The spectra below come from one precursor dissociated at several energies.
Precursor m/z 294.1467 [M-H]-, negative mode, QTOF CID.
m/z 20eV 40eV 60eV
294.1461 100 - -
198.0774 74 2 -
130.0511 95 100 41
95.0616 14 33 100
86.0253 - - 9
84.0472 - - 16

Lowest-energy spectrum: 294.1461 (C14H20N3O4-) on top. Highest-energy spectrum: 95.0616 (C5H7N2-) on top.
1. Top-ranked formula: C14H21N3O4
2. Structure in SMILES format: Cc1cc(C)n(C(C)CC(=O)N2CCOC(C(=O)O)C2)n1
3. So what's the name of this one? 4-[3-(3,5-dimethyl-1H-pyrazol-1-yl)butanoyl]morpholine-2-carboxylic acid
